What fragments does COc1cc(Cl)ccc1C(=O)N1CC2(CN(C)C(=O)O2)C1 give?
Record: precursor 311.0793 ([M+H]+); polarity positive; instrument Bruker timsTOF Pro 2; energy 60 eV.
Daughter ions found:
# m/z | INTENSITY % | Ion
74.0158 | 4 | C6H2+
75.0240 | 11 | C6H3+
77.0395 | 14 | C6H5+
84.9846 | 3 | 
97.9927 | 10 | C5H3Cl+
111.0002 | 66 | C6H4Cl+
113.0165 | 4 | C6H6Cl+
125.9876 | 100 | C6H3ClO+
138.9953 | 4 | C7H4ClO+
141.0113 | 3 | C7H6ClO+
153.9821 | 18 | C7H3ClO2+
169.0058 | 52 | C8H6ClO2+
